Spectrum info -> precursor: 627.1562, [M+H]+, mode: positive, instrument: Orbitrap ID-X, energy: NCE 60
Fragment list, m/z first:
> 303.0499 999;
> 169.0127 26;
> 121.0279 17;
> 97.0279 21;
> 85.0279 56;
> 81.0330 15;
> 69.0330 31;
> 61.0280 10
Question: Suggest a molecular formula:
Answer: C27H30O17
Question: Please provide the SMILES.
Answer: O=c1c(OC2OC(CO)C(O)C(O)C2O)c(-c2ccc(O)cc2)oc2c(OC3OC(CO)C(O)C(O)C3O)c(O)cc(O)c12
Question: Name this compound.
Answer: Linocinamarin
Question: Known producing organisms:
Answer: Rhodiola rosea
